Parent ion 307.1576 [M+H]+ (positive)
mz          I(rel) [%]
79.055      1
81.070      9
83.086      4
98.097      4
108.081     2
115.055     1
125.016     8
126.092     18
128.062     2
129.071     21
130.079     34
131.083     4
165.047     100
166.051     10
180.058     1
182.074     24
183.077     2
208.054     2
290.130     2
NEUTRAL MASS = 306.1499
CANDIDATE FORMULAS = C17H23ClN2O (+1.4 ppm), C8H19FN10S (+1.4 ppm), C7H21ClF2N8O (+2.7 ppm), C12H20F6N2 (-9.0 ppm), C13H27N2O2PS (-9.0 ppm); 29 CHNOPSFCl formulas within 10 ppm
FORMULA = C17H23ClN2O
FRAGMENTS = 182.074 C10H13ClN+; 165.047 C10H10Cl+; 130.079 C10H10+; 129.071 C10H9+; 126.092 C7H12NO+; 125.016 C7H6Cl+; 98.097 C6H12N+; 81.070 C6H9+
GROUPS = amide; primary amine; benzene ring; pyrrolidine; aryl chloride
SMILES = NC1CCCC(C(=O)N2CCCC2c2ccccc2Cl)C1
INSTRUMENT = Bruker timsTOF Pro 2
COLLISION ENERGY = 40 eV
CCS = 171.3
